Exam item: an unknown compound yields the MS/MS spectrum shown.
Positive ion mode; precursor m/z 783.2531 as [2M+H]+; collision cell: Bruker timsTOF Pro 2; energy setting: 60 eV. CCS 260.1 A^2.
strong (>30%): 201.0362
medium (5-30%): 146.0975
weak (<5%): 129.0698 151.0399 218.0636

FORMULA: C20H19F2NO5
SMILES: COc1cc(C(=O)N2C(C(=O)O)CCC2c2ccccc2)ccc1OC(F)F
NAME: (5S)-1-[4-(difluoromethoxy)-3-methoxybenzoyl]-5-phenylpyrrolidine-2-carboxylic acid
